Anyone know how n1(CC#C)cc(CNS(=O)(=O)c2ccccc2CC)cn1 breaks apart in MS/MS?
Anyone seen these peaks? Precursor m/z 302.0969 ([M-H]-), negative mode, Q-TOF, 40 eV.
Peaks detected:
262.0669 (3, C12H12N3O2S-), 184.0439 (100, C8H10NO2S-), 169.0324 (2, C8H9O2S-), 120.0810 (6), 79.9815 (2, H2NO2S-), 78.9732 (6, HNO2S-)
